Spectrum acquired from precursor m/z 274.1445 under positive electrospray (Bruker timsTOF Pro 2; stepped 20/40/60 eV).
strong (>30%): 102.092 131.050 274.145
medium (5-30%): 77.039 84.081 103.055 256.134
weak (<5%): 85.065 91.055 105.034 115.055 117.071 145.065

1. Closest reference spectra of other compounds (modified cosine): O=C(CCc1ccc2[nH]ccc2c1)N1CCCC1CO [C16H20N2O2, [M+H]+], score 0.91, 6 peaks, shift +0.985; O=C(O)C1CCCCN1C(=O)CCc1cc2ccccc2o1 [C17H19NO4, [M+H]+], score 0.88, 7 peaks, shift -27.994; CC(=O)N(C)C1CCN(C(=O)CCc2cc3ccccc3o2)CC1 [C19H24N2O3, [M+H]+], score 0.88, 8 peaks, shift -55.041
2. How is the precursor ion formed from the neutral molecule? [M+H]+
3. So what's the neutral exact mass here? 273.1365
4. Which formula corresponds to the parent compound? C16H19NO3
5. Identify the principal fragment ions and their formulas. 131.050 C9H7O+; 102.092 C5H12NO+; 84.081 C5H10N+
6. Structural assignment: O=C(CCc1cc2ccccc2o1)N1CCCC1CO
